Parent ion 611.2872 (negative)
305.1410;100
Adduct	[2M-H]-
Neutral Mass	306.1481
Formula	C18H18N4O
Fragments	305.1410 C18H17N4O-
Rdbe	12
Instrument	Bruker timsTOF Pro 2
Collision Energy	20 eV
Ccs	262.1
